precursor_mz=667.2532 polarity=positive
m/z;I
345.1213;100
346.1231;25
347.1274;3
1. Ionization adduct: [2M+Na]+
2. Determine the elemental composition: C19H18N2O3
3. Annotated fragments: 345.1213 C19H18N2NaO3+
4. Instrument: Bruker timsTOF Pro 2
5. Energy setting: 20 eV
6. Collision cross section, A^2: 252.0
